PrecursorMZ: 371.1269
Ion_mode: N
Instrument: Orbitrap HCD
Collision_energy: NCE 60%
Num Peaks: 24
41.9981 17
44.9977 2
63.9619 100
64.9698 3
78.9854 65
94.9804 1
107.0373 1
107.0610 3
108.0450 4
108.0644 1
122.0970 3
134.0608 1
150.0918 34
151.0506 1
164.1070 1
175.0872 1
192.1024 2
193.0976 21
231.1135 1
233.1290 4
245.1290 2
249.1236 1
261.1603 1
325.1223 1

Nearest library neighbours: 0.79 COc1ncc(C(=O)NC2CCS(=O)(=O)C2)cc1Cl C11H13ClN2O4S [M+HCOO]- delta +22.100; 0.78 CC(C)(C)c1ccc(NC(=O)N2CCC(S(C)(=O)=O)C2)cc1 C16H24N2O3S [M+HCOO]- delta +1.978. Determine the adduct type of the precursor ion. [M+HCOO]-. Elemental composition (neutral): C15H22N2O4S. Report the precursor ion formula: C16H23N2O6S-. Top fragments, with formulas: 233.1290 C13H17N2O2-, 193.0976 C10H13N2O2-, 150.0918 C9H12NO-, 108.0450 C6H6NO-, 78.9854 CH3O2S-, 64.9698 HO2S-, 63.9619 O2S-, 41.9981 CNO-. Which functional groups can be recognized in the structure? amide; sulfone; pyridine. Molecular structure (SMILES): CC(C)Cc1cc(C(=O)NC2(C)CCS(=O)(=O)C2)cc(=O)[nH]1.
